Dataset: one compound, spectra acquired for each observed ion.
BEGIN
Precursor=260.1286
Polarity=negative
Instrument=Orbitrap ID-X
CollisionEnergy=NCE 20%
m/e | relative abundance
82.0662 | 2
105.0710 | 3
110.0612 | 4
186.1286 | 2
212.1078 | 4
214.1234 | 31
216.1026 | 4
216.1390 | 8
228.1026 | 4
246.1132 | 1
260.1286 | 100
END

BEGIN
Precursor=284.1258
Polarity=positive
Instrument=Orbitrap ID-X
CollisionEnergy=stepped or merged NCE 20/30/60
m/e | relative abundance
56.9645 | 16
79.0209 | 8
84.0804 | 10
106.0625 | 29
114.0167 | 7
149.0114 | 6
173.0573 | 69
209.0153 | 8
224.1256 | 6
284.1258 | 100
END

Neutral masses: 261.1359 from 260.1286 as [M-H]-; 261.1366 from 284.1258 as [M+Na]+.
1. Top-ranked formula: C15H19NO3
2. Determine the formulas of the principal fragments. from the [M+Na]+ precursor, 106.0625 C5H9NNa+; 84.0804 C5H10N+
3. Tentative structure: Cc1cc(C)cc(C(=O)N2CCCCC2C(=O)O)c1
4. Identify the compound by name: 1-(3,5-DIMETHYLBENZOYL)PIPERIDINE-2-CARBOXYLIC ACID
